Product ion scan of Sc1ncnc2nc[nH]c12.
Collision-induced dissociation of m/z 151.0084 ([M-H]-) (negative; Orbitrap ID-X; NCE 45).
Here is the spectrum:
strong (>30%): 57.9752 65.0140 66.0093 92.0250 123.9970
medium (5-30%): 81.9752 117.0202 [C5HN4-] 119.0358 [C5H3N4-] 151.0079 [C5H3N4S-]
